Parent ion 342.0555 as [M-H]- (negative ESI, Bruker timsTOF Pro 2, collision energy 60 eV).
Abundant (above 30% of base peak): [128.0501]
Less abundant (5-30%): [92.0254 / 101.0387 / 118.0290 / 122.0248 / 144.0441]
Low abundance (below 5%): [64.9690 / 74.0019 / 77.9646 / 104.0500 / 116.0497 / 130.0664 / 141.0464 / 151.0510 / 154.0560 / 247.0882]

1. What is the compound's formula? C16H13N3O4S
2. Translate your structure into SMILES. O=[N+]([O-])c1ccc(CNS(=O)(=O)c2cccc3cnccc23)cc1
